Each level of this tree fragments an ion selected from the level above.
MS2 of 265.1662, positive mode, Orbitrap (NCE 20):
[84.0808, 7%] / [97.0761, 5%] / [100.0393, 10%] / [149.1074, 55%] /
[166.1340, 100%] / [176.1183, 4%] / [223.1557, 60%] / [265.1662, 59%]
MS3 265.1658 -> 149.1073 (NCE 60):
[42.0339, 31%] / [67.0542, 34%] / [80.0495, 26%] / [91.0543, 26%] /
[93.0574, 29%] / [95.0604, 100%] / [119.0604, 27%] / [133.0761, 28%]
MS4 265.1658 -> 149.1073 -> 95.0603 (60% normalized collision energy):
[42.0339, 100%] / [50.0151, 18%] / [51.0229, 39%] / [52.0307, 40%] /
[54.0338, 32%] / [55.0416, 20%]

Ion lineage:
C13H21N4O2+ -(C4H8N2O2)-> C9H13N2+ -(C4H6)-> C5H7N2+
ADDUCT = [M+H]+
FORMULA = C13H20N4O2
SMILES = CC(=O)NCC(=O)N1CCCCC1c1ccnn1C
